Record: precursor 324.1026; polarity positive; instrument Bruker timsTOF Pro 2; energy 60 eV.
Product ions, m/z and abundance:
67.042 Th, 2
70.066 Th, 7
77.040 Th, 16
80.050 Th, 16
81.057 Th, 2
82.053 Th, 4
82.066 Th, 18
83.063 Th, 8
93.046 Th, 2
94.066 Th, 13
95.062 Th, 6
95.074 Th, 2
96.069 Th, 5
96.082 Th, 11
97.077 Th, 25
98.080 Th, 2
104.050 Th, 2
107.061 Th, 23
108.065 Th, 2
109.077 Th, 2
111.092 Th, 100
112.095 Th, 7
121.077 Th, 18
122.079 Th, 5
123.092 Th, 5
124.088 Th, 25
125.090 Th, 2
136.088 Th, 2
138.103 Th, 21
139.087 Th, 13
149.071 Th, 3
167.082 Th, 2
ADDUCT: [M+H]+
CANDIDATE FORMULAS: C14H17N3O4S (+4.2 ppm), C17H13F4NO (+6.2 ppm), C9H17F4N3O3S (+8.2 ppm); 64 CHNOPSFCl formulas within 10 ppm
FORMULA: C14H17N3O4S
FRAGMENTS: 138.103 C7H12N3+; 124.088 C6H10N3+; 121.077 C7H9N2+; 111.092 C6H11N2+; 107.061 C6H7N2+; 97.077 C5H9N2+; 80.050 C5H6N+; 77.040 C6H5+
DIAGNOSTIC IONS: 77.040 = phenyl
SMILES: Cc1nn(C)c(C)c1C(NS(=O)(=O)c1ccccc1)C(=O)O
